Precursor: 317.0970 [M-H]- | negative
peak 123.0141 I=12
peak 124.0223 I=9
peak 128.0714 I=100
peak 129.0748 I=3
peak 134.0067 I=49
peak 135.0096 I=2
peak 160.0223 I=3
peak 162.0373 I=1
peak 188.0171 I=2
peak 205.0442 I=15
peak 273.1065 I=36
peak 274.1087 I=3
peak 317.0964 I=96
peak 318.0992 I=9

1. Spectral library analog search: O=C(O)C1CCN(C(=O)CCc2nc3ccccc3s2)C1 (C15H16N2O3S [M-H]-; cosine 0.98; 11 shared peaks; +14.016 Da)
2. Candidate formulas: C16H18N2O3S (+1.5 ppm), C10H20F2N2O5S (-5.7 ppm), C8H23ClN6OS2 (-6.5 ppm), C16H15FN2O4 (+8.5 ppm), C12H14N8OS (+9.9 ppm); 64 CHNOPSFCl formulas within 10 ppm
3. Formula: C16H18N2O3S
4. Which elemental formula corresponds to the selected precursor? C16H17N2O3S-
5. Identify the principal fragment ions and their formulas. 273.1065 C15H17N2OS-; 134.0067 C7H4NS-; 128.0714 C6H10NO2-
6. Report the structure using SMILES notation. CC1(C(=O)O)CCN(C(=O)CCc2nc3ccccc3s2)C1
7. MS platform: Bruker timsTOF Pro 2
8. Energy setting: stepped 20/40/60 eV
9. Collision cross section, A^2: 193.8
